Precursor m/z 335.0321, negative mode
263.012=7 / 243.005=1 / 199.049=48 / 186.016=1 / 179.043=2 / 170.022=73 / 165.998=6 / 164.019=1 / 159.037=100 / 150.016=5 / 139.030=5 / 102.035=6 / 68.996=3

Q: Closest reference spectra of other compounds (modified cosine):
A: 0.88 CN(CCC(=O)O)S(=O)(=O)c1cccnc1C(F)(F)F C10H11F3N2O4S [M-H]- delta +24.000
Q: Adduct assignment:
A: [M-H]-
Q: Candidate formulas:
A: C12H11F3N2O4S (+0.6 ppm), C14H9F5O4 (-8.1 ppm), C17H11ClF2O3 (+8.6 ppm); 124 CHNOPSFCl formulas within 10 ppm
Q: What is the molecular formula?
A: C12H11F3N2O4S
Q: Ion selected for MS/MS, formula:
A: C12H10F3N2O4S-
Q: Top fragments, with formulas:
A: 170.022 C8H3F3N-; 150.016 C8H2F2N-; 102.035 C7H4N-
Q: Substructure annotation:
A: carboxylic acid; nitrile; sulfonamide; benzene ring; trifluoromethyl
Q: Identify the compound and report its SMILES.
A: CN(CCC(=O)O)S(=O)(=O)c1ccc(C(F)(F)F)c(C#N)c1
Q: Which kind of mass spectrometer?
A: Bruker timsTOF Pro 2
Q: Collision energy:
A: 40 eV
Q: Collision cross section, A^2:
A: 161.7
